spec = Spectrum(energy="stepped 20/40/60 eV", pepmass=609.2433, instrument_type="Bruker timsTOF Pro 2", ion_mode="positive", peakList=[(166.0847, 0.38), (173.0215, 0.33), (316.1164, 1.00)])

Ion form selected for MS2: [2M+Na]+. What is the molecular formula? C15H19NO5. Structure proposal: COc1ccc(C(=O)N(CC(C)C(=O)O)C2CC2)c(O)c1.
